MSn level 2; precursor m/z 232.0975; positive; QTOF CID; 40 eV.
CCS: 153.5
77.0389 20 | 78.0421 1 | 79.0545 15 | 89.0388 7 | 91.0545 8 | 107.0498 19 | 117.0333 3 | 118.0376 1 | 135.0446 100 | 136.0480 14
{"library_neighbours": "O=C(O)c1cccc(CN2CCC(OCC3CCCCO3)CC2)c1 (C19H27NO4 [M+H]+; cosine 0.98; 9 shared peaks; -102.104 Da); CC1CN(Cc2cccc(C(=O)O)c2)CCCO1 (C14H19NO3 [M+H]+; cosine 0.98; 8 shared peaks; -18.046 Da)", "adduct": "[M+H-CH3OH]+", "neutral_mass": "263.1158", "candidate_formulas": "C7H14F5N5 (-1.9 ppm), C14H17NO4 (+2.6 ppm), C8H18N5O3P (+6.5 ppm), C7H14FN7O3 (+8.4 ppm), C14H18ClN3 (-9.5 ppm); 15 CHNOPSFCl formulas within 10 ppm", "formula": "C14H17NO4", "fragments": "135.0446 C8H7O2+; 107.0498 C7H7O+; 77.0389 C6H5+", "smiles": "COC(C(=O)NCc1cccc(C(=O)O)c1)C1CC1"}
